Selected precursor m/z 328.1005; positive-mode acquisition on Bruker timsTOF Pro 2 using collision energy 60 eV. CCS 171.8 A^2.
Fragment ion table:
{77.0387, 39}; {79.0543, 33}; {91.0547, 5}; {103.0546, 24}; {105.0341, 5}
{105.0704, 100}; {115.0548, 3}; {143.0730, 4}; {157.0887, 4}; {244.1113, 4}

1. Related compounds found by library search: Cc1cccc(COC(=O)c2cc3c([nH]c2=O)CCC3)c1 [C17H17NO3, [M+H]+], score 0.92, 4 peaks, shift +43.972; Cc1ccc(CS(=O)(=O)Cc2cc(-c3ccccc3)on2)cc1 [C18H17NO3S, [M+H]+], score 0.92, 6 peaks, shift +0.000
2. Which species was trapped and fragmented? [M+H]+
3. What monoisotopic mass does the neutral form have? 327.0929
4. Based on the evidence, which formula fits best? C18H17NO3S
5. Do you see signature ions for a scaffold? 91.0547 = benzyl/tropylium; 77.0387 = phenyl
6. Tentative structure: C(c1cccc(C)c1)S(=O)(=O)Cc1cc(-c2ccccc2)on1
